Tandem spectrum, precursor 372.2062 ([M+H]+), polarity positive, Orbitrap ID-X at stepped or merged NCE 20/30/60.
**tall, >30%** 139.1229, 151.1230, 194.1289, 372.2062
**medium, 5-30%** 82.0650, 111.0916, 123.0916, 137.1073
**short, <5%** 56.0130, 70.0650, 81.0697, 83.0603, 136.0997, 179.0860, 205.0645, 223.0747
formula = C16H29N5O3S
smiles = CCc1nn(C)c(CC)c1CNC(=O)N1CCC(CS(N)(=O)=O)CC1
